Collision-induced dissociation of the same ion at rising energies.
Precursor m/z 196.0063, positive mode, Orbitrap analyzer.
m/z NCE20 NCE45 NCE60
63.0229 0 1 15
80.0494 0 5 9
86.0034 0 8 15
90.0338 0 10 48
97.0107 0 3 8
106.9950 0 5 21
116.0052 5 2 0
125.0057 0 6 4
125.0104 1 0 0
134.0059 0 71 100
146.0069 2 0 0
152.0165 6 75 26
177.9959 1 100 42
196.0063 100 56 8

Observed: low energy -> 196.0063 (C8H6NO3S+) base peak; high energy -> 134.0059 (C7H4NS+) base peak.
The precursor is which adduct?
[M+H]+
Annotate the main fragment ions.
177.9959 C8H4NO2S+, 152.0165 C7H6NOS+, 134.0059 C7H4NS+
So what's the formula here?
C8H5NO3S
Structure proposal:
O=C(O)c1cc2cc[nH]c(=O)c2s1
